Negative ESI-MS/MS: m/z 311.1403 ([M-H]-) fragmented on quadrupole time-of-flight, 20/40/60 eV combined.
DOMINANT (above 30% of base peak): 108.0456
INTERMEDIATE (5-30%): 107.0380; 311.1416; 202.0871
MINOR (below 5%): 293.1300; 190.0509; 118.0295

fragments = 293.1300 C18H17N2O2-, 202.0871 C12H12NO2-, 108.0456 C6H6NO-, 107.0380 C6H5NO-
formula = C18H20N2O3
rdbe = 10
name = N-(2-hydroxyphenyl)-N'-(1-phenylethyl)butanediamide
smiles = CC(NC(=O)CCC(=O)Nc1ccccc1O)c1ccccc1
